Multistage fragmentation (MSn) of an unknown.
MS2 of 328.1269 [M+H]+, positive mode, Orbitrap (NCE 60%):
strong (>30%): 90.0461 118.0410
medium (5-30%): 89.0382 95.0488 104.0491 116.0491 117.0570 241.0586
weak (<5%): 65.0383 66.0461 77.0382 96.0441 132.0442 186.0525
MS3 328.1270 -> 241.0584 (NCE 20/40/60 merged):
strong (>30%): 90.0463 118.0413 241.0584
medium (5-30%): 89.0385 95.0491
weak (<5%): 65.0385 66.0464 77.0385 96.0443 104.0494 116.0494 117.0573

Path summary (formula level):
C15H17F3N3O2+ -(C4H9NO)-> C11H8F3N2O+
Q: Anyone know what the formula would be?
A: C15H16F3N3O2
Q: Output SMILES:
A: FC(F)(F)Cc1noc(-c2cccc(CNC3CCOC3)c2)n1
